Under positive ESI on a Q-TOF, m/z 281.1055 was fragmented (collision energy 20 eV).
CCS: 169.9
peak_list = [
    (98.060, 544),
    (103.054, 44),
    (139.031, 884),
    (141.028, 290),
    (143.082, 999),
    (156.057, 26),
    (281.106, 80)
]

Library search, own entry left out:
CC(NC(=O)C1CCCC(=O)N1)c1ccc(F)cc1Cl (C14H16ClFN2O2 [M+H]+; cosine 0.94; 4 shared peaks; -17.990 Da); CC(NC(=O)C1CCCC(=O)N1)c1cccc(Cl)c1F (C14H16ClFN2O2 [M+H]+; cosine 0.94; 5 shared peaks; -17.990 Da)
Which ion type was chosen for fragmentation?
[M+H]+
Possible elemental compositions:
C14H17ClN2O2 (+1.3 ppm), C9H18Cl2N6 (+4.4 ppm), C9H17ClF4N2O (+6.0 ppm), C20H12N2 (-6.5 ppm), C9H17FN4O3S (-8.3 ppm); 29 CHNOPSFCl formulas within 10 ppm
Which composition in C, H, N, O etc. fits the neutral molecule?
C14H17ClN2O2
Annotated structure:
C1CCC(C(=O)NC(C)c2ccccc2Cl)NC1=O
Compound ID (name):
(2R)-N-[(1S)-1-(2-chlorophenyl)ethyl]-6-oxopiperidine-2-carboxamide
